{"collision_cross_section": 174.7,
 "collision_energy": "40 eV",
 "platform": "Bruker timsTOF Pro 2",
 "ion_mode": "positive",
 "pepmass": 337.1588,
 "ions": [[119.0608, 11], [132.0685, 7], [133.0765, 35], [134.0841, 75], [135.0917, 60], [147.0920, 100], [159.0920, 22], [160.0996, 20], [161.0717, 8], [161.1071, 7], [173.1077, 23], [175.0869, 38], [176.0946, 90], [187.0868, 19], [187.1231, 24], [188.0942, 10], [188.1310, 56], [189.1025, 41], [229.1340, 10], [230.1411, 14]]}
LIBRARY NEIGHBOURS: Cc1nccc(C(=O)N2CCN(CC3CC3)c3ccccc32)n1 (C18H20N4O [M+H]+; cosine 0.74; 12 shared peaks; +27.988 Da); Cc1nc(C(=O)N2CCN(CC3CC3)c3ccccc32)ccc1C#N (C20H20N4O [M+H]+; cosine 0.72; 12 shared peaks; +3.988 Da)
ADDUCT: [M+H]+
NEUTRAL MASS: 336.1508
CANDIDATE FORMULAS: C15H18F2N6O (+1.5 ppm), C17H24N2O3S (+2.3 ppm), C19H25ClO3 (+6.8 ppm), C14H20N6O4 (-9.2 ppm), C16H23F3O4 (-9.9 ppm); 51 CHNOPSFCl formulas within 10 ppm
FORMULA: C17H24N2O3S
SMILES: CCCS(=O)(=O)CC(=O)N1CCN(CC2CC2)c2ccccc21
